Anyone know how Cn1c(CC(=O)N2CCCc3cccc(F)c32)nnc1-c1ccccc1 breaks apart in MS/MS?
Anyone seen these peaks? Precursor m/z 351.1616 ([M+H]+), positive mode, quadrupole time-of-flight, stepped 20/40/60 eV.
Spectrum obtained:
#Ion m/z  Int.
351.164  100
200.083  32
178.067  4
172.088  44
118.066  20
CCS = 185.4
